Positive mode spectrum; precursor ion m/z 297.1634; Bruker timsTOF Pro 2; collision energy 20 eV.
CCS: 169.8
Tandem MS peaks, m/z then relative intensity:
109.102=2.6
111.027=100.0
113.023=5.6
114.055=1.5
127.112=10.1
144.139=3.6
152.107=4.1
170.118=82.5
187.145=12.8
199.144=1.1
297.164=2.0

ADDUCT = [M+H]+
FORMULA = C15H24N2O2S
SMILES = Cc1ccc(CNC(=O)NCCCC2CCCCO2)s1
